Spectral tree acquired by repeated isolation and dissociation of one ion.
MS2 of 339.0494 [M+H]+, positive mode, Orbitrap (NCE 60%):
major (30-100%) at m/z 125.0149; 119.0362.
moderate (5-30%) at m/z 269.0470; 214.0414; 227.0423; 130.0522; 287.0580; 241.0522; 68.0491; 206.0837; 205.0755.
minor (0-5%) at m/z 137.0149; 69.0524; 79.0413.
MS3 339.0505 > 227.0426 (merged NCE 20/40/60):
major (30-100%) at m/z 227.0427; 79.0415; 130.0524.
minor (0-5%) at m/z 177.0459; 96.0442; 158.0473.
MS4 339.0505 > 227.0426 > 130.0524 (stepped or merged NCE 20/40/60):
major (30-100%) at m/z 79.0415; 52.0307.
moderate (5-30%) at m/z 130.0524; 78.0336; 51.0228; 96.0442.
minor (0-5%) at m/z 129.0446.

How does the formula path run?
C16H11ClF3N2O+ -(C6H5Cl)-> C10H6F3N2O+ -(C2F3O)-> C8H6N2+
Formula: C16H10ClF3N2O
Smiles: O=C(c1nc(Cc2ccc(Cl)cc2)n2ccccc12)C(F)(F)F
